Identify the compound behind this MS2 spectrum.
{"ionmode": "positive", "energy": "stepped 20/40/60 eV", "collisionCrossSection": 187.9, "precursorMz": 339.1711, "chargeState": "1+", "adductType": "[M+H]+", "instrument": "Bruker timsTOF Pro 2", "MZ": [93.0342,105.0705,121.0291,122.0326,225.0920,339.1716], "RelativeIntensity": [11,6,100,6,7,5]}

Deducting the [M+H]+ adduct from the precursor gives 339.1711 - 1.0073 = 338.1638 Da.
Candidates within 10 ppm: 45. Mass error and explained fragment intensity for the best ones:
C13H22N8OS +0.3 ppm, 96%
C20H22N2O3 +2.3 ppm, 96%
C15H23ClN6O +4.8 ppm, 96%
Candidate C20H22N2O3 preferred (+2.3 ppm, RDBE 11); candidates such as C13H22N8OS achieve the same coverage only with more heteroatom kinds.
What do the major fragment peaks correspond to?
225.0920 C15H13O2+, loss of C5H10N2O
121.0291 C7H5O2+, loss of C13H18N2O
105.0705 C8H9+, loss of C12H14N2O3
93.0342 C6H5O+, loss of C14H18N2O2
Bond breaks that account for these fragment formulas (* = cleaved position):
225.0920 *C(=O)c1ccc(OC(C)c2ccccc2)cc1
121.0291 *Oc1ccc(C(*)=O)cc1
105.0705 *C(C)c1ccccc1
93.0342 *Oc1ccc(*)cc1
We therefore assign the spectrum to CC(Oc1ccc(C(=O)N2CCC(C(N)=O)C2)cc1)c1ccccc1, a compound of formula C20H22N2O3.
